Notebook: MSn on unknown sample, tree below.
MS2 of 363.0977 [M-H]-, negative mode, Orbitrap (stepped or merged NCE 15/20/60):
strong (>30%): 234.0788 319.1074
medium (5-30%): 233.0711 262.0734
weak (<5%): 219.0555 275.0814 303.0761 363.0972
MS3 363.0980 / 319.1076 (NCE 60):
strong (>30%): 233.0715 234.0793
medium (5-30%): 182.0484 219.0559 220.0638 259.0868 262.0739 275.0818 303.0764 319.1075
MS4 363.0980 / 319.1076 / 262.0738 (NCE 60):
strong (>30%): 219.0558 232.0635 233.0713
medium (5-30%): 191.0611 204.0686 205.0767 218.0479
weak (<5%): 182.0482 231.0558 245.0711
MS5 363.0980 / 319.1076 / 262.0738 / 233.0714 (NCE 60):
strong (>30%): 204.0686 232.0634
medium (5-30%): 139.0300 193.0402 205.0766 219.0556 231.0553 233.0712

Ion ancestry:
C20H15N2O5-, minus CO2 gives C19H15N2O3-, minus C3H5O gives C16H10N2O2-, minus CHO gives C15H9N2O-
1. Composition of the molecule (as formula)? C20H16N2O5
2. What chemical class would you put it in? Alkaloids and derivatives / Camptothecins
3. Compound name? 10-Hydroxycamptothecin
4. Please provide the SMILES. C1(=O)OCc2c(cc3n(c2=O)Cc2cc4c(O)cccc4nc2-3)C1(O)CC
